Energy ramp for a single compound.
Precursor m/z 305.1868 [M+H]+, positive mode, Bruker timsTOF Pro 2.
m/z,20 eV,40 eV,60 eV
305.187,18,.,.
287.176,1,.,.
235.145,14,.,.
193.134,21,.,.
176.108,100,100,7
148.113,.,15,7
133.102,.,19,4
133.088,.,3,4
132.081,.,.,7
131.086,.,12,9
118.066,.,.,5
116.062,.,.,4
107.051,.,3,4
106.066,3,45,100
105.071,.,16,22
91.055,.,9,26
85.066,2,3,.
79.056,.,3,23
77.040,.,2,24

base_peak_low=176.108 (C11H14NO+); base_peak_high=106.066 (C7H8N+)
Key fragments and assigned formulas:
235.145 C13H19N2O2+; 193.134 C11H17N2O+; 176.108 C11H14NO+; 148.113 C10H14N+; 106.066 C7H8N+; 91.055 C7H7+; 79.056 C6H7+; 77.040 C6H5+
Elemental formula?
C17H24N2O3
Proposed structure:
CC(C)C(=O)Nc1cccc(CNC(=O)C2CCOCC2)c1
Name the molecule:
N-{[3-(2-methylpropanamido)phenyl]methyl}oxane-4-carboxamide
